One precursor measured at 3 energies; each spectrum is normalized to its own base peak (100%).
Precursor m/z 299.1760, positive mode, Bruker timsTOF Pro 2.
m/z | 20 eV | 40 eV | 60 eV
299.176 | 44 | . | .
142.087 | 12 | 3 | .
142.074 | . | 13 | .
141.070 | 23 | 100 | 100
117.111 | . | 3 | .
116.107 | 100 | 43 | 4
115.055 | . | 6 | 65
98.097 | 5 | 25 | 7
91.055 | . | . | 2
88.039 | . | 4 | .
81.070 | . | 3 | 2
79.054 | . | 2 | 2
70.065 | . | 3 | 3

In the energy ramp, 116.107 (C6H14NO+) starts as the base peak and 141.070 (C11H9+) ends as it.
How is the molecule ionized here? [M+H]+. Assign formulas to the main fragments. 142.087 C7H12NO2+, 141.070 C11H9+, 116.107 C6H14NO+, 98.097 C6H12N+. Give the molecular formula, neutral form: C18H22N2O2. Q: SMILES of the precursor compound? O=C(NCc1ccc2ccccc2c1)N1CCCC(CO)C1. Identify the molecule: 3-(hydroxymethyl)-N-[(naphthalen-2-yl)methyl]piperidine-1-carboxamide.
